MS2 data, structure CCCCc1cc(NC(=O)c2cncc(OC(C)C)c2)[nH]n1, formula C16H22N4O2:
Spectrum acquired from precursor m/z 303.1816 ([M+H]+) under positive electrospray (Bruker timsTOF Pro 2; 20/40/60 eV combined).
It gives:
strong (>30%): 303.182 261.135 243.125 94.029
medium (5-30%): 285.171 96.045
